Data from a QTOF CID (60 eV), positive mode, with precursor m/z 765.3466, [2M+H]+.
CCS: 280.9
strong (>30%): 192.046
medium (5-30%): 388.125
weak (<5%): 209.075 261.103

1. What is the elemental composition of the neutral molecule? C22H23FN2O3
2. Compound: 6-[2-(4-ethoxyphenyl)pyrrolidine-1-carbonyl]-7-fluoro-1,2,3,4-tetrahydroquinolin-2-one
3. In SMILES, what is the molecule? CCOc1ccc(C2CCCN2C(=O)c2cc3c(cc2F)NC(=O)CC3)cc1
